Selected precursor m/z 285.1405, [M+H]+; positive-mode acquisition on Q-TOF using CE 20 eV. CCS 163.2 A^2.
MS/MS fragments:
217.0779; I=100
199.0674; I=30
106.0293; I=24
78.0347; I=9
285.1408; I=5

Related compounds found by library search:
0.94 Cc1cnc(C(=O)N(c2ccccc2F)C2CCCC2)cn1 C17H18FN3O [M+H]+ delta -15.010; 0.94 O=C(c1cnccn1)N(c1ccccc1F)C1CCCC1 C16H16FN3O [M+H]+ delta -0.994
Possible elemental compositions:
C19H21Cl (+0.2 ppm), C17H17FN2O (+2.6 ppm), C7H15F3N8O (+4.0 ppm), C13H26Cl2O2 (+7.9 ppm); 25 CHNOPSFCl formulas within 10 ppm
Which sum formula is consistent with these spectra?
C17H17FN2O
What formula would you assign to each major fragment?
217.0779 C12H10FN2O+, 199.0674 C12H8FN2+, 106.0293 C6H4NO+
Present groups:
amide; benzene ring; pyridine; aryl fluoride
Canonical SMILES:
O=C(c1ccccn1)N(c1ccccc1F)C1CCCC1
